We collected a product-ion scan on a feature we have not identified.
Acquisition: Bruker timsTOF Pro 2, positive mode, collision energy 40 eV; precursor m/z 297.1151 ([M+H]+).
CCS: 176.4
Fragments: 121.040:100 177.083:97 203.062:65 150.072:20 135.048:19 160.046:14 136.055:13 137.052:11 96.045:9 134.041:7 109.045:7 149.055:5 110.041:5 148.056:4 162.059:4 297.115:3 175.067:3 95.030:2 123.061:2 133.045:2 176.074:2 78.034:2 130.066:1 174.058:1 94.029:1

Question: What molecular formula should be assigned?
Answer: C16H13FN4O
Question: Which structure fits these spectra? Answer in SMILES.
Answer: Cc1cc(C(=O)Nc2cccnc2)nn1-c1ccc(F)cc1
